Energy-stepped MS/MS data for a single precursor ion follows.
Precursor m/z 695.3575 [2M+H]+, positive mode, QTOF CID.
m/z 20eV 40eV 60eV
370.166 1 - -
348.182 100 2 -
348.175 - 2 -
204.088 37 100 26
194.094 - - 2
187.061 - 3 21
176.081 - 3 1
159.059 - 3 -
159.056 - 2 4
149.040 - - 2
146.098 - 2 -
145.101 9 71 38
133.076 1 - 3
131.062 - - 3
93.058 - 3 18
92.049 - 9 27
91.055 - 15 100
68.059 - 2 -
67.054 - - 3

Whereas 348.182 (C20H22N5O+) is the most intense fragment under gentle conditions, 91.055 (C7H7+) prevails under harsh ones.
{"fragments": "348.182 C20H22N5O+, 204.088 C9H10N5O+, 145.101 C11H13+, 93.058 C6H7N+, 92.049 C6H6N+, 91.055 C7H7+", "formula": "C20H21N5O", "smiles": "C1CC(C(NC(=O)c2cn(Cc3cccnc3)nn2)c2ccccc2)C1"}
